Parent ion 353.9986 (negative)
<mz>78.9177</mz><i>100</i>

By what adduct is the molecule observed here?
[M-H]-
Neutral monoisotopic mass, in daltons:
355.0055
What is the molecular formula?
C14H14BrNO5
Fingerprint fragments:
78.9177 = bromide
In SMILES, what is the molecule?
O=C(O)C1CCCN(C(=O)c2cc3c(cc2Br)OCO3)C1
Instrument:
Bruker timsTOF Pro 2
Energy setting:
40 eV
Collision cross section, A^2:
176.8
